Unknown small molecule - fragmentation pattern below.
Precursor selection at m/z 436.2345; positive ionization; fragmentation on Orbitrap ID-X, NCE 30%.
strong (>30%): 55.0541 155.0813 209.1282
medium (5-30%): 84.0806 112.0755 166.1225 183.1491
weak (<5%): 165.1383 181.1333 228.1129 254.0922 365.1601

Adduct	[M+H]+
Neutral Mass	435.2270
Precursor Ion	C24H30N5O3+
Formula	C24H29N5O3
Rdbe	13
Smiles	O=C(Nc1ccccc1)Nc1ccc(NC(=O)N2CCCC(C(=O)NCC3CC3)C2)cc1
Name	N3-(CYCLOPROPYLMETHYL)-N1-{4-[(PHENYLCARBAMOYL)AMINO]PHENYL}PIPERIDINE-1,3-DICARBOXAMIDE
